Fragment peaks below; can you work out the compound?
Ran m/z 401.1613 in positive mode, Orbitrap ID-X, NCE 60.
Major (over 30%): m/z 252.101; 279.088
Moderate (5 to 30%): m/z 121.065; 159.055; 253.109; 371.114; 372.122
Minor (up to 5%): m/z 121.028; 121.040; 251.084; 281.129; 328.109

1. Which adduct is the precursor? [M+H]+
2. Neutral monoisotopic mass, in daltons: 400.1535
3. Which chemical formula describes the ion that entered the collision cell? C23H21N4O3+
4. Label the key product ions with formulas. 372.122 C21H16N4O3+; 371.114 C21H15N4O3+; 279.088 C15H11N4O2+; 253.109 C14H13N4O+; 121.065 C8H9O+; 121.028 C7H5O2+
5. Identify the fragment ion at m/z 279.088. C15H11N4O2+
6. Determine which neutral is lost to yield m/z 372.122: C2H5
7. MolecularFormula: C23H20N4O3
8. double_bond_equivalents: 16
9. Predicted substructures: amide, benzene ring, pyridine, pyrimidine
10. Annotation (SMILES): CCOc1ccccc1C(=O)Nc1ccc(-n2c(C)nc3ncccc3c2=O)cc1
